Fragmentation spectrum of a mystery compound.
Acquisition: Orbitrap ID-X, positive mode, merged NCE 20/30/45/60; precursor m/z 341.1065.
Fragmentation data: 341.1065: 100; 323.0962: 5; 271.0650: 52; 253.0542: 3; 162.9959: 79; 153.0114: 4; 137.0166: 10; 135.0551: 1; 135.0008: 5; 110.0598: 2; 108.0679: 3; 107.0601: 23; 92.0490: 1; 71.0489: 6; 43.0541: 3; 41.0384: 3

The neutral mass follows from [M+H]+ as 341.1065 - 1.0073 = 340.0992 Da.
Accurate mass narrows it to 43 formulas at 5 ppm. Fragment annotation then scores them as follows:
C17H16N4O2S -0.5 ppm, 100%
C16H18ClFN2O3 +0.7 ppm, 100%
C12H19F2N2O5P -2.2 ppm, 100%
C13H19ClF2N2O4 -2.7 ppm, 99%
Fragment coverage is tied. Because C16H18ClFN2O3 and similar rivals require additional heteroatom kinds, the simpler C17H16N4O2S is chosen (-0.5 ppm; RDBE 12).
Peak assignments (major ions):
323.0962 C17H15N4OS+, loss of water (H2O)
271.0650 C13H11N4OS+, loss of C4H6O
162.9959 C7H3N2OS+, loss of C10H14N2O
137.0166 C6H5N2S+, loss of C11H12N2O2
135.0008 C6H3N2S+, loss of C11H14N2O2
107.0601 C6H7N2+, loss of C11H10N2O2S
71.0489 C4H7O+, loss of C13H10N4OS
Which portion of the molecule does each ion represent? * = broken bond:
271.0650 *Nc1ccc(NC(=O)c2ccc3nsnc3c2)cc1
162.9959 *C(=O)c1ccc2nsnc2c1
137.0166 *c1ccc2nsnc2c1
135.0008 *c1ccc2nsnc2c1
Formula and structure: C17H16N4O2S; CCCC(=O)Nc1ccc(NC(=O)c2ccc3nsnc3c2)cc1
